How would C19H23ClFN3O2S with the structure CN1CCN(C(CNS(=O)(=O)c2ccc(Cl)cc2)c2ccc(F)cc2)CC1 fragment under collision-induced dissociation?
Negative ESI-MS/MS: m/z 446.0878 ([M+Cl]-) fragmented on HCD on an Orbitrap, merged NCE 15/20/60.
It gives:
Product m/z	174.962	189.973	410.111
Int.	1000	87	580
